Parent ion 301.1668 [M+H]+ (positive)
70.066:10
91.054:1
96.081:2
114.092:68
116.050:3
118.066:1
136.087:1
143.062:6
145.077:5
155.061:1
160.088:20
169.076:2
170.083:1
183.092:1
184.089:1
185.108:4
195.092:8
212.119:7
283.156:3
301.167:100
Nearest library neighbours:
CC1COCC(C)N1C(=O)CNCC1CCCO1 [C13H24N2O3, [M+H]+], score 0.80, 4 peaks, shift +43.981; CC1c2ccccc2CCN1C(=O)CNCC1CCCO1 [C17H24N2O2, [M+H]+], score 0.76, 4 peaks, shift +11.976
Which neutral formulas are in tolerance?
C16H20N4O2 (+3.0 ppm), C10H22F2N4O4 (-4.6 ppm), C15H24O6 (+7.4 ppm); 25 CHNOPSFCl formulas within 10 ppm
MolecularFormula:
C16H20N4O2
Structural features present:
lactam; alcohol; benzene ring; pyrimidine
Any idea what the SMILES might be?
Cc1cccc2c(NC3CCCN(CCO)C3=O)ncnc12
Instrument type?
Bruker timsTOF Pro 2
Which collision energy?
20/40/60 eV combined
CCS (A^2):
173.1
